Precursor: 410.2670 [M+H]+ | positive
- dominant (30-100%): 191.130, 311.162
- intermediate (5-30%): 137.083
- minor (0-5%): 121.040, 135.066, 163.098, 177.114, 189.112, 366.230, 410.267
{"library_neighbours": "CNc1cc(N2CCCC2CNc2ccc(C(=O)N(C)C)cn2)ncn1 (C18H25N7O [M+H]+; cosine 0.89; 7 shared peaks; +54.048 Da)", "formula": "C22H31N7O", "smiles": "CNc1cc(N2CCCC2CNc2ccc(C(=O)N3CCC(C)CC3)cn2)ncn1", "instrument": "Bruker timsTOF Pro 2", "collision_energy": "40 eV", "ccs": "211.7"}
